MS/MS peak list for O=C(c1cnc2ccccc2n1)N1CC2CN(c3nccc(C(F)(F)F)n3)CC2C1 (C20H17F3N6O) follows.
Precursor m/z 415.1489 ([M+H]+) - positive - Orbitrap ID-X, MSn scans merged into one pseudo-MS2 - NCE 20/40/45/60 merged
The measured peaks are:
> 30 % | 415.149 [C20H18F3N6O+], 147.055, 130.040, 129.045 [C8H5N2+]
5–30 % | 159.055 [C9H7N2O+], 102.034, 75.023, 51.023 [C4H3+]
